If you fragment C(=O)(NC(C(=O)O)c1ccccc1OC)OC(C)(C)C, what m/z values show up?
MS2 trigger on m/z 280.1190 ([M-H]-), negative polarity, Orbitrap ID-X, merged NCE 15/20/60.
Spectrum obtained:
m/z & 相対強度 & 帰属 \\
41.998 & 11 & CNO- \\
57.034 & 5 & C3H5O- \\
57.993 & 2 & CNO2- \\
73.065 & 3 & C4H9O- \\
93.034 & 6 & C6H5O- \\
118.029 & 12 & C7H4NO- \\
120.045 & 75 & C7H6NO- \\
147.032 & 2 & C8H5NO2- \\
162.055 & 100 & C9H8NO2- \\
180.066 & 2 & C9H10NO3- \\
194.045 & 2 & C9H8NO4- \\
206.045 & 9 & C10H8NO4- \\
220.097 & 29 & C12H14NO3- \\
221.105 & 18 & C12H15NO3- \\
236.128 & 21 & C13H18NO3- \\
253.094 & 4 & C12H15NO5- \\
